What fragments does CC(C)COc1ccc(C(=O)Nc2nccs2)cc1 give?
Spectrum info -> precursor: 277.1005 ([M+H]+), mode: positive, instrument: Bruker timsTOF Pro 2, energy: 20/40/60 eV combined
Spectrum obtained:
65.0391 5
93.0339 22
121.0290 100
177.0916 66
277.1010 5
Ion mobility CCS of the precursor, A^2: 169.8
